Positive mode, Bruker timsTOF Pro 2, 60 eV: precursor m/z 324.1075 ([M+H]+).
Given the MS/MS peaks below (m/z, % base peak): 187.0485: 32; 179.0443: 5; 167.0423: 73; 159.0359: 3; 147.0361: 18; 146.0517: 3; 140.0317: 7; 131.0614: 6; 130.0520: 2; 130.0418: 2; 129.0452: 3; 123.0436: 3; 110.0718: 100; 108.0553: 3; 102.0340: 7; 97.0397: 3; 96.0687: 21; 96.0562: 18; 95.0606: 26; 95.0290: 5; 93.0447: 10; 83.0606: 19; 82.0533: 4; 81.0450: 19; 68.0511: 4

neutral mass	323.0994
precursor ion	C14H13F3N5O+
formula	C14H12F3N5O
smiles	Cn1cc(NC(=O)Cn2c(C(F)(F)F)nc3ccccc32)cn1
